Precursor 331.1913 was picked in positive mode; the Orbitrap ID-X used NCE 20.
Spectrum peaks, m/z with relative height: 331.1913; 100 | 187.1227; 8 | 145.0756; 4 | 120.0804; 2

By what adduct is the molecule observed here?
[M+H]+
Possible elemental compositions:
C17H27FO5 (-0.7 ppm), C21H22N4 (-1.3 ppm), C12H28ClFN4O3 (+1.9 ppm), C11H28FN4O4P (+2.4 ppm), C10H24F2N6O4 (+4.0 ppm); 17 CHNOPSFCl formulas within 5 ppm
Neutral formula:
C21H22N4
Propose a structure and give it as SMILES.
Cc1nc2ccccc2nc1N1CC2CN(c3ccccc3)CC2C1
